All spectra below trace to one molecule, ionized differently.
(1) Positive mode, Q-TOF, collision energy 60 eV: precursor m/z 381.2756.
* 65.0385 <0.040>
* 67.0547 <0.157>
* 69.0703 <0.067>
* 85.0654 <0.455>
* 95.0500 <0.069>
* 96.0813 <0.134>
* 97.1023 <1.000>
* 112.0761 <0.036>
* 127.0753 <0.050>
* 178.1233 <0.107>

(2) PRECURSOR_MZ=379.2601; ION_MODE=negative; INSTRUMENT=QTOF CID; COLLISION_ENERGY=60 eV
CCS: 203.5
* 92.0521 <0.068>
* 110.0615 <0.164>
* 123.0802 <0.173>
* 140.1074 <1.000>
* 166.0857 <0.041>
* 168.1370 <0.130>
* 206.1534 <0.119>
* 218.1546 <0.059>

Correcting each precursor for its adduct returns 380.2683 from 381.2756 as [M+H]+, 380.2674 from 379.2601 as [M-H]-.
Formula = C21H36N2O4
Fragments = from the [M-H]- precursor, 206.1534 C13H20NO-; 168.1370 C10H18NO-; 140.1074 C8H14NO-; 123.0802 C8H11O-; 110.0615 C6H8NO-
Smiles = CCC1(C(=O)N2CCC(O)(CNC(=O)C3(CCOC)CC3)CC2)CCCC1
